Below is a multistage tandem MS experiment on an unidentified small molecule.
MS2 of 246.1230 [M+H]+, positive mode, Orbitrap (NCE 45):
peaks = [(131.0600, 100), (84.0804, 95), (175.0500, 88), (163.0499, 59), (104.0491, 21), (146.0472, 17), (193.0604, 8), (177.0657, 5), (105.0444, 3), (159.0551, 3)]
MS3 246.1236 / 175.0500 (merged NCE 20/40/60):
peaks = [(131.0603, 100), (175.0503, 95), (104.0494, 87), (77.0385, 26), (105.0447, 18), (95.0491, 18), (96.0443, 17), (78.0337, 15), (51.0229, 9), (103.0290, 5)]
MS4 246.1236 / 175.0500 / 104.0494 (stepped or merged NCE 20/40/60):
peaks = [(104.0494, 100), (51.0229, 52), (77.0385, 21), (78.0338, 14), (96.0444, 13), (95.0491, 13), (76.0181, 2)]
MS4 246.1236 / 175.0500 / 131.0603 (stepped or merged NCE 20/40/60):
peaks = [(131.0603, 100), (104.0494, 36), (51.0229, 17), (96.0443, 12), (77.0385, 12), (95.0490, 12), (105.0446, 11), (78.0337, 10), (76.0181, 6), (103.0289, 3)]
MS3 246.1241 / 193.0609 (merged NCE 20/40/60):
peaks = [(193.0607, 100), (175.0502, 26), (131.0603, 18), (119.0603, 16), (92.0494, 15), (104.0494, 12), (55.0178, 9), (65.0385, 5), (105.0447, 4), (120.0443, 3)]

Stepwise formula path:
C13H16N3O2+, minus C4H9N gives C9H7N2O2+, minus CO2 gives C8H7N2+
Q: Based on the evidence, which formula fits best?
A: C13H15N3O2
Q: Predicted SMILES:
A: O=C(O)c1cccn2cc(CN3CCCC3)nc12
Q: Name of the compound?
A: 2-(pyrrolidin-1-ylmethyl)imidazo[1,2-a]pyridine-8-carboxylic acid
